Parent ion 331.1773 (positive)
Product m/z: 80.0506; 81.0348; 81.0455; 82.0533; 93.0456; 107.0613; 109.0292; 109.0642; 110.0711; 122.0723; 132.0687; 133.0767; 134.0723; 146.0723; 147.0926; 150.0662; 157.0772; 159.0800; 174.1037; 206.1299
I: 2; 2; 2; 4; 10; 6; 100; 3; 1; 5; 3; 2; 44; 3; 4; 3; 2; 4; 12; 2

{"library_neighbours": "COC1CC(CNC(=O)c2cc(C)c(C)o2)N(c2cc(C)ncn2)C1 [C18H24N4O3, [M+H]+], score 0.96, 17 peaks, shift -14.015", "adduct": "[M+H]+", "candidate_formulas": "C17H22N4O3 (+2.5 ppm), C13H27FO8 (+3.1 ppm), C17H22F4N2 (-5.7 ppm), C12H28F2N4S2 (-7.0 ppm), C15H21F3N4O (+9.9 ppm); 39 CHNOPSFCl formulas within 10 ppm", "formula": "C17H22N4O3", "fragments": "174.1037 C10H12N3+, 147.0926 C9H11N2+, 146.0723 C8H8N3+, 134.0723 C7H8N3+, 122.0723 C6H8N3+, 109.0292 C6H5O2+, 107.0613 C6H7N2+, 93.0456 C5H5N2+", "groups": "amide, methoxy, pyrrolidine, furan, pyrimidine", "smiles": "COC1CC(CNC(=O)c2cocc2C)N(c2cc(C)ncn2)C1", "instrument": "Bruker timsTOF Pro 2", "collision_energy": "60 eV", "ccs": "177.2"}
